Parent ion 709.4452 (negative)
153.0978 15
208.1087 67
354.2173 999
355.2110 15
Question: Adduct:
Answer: [2M-H]-
Question: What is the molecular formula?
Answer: C21H29N3O2
Question: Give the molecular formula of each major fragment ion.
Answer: 354.2173 C21H28N3O2-, 208.1087 C10H14N3O2-
Question: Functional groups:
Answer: amide; benzene ring; pyrazole
Question: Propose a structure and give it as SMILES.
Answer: CC(C)Cn1[nH]c(CC(=O)N2CC(c3ccccc3)(C(C)C)C2)cc1=O
Question: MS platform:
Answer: Bruker timsTOF Pro 2
Question: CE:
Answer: 60 eV
Question: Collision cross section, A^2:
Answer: 269.9
